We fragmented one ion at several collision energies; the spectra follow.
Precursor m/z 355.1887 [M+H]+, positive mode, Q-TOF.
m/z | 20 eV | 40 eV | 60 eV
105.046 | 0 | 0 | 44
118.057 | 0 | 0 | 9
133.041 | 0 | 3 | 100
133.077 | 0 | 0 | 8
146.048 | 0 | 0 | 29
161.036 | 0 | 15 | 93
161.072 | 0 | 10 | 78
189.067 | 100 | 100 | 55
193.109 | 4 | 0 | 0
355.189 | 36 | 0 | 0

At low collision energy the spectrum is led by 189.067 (C10H9N2O2+); at high energy, 133.041 (C7H5N2O+) takes over.
Main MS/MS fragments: 189.067 C10H9N2O2+, 161.072 C9H9N2O+, 161.036 C8H5N2O2+, 133.041 C7H5N2O+, 105.046 C6H5N2+
Anyone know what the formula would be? C18H22N6O2
Propose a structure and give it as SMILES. CCn1c(=O)[nH]c2cc(C(=O)N3CCC(c4nncn4C)CC3)ccc21
Common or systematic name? 1-ethyl-5-[4-(4-methyl-4H-1,2,4-triazol-3-yl)piperidine-1-carbonyl]-2,3-dihydro-1H-1,3-benzodiazol-2-one
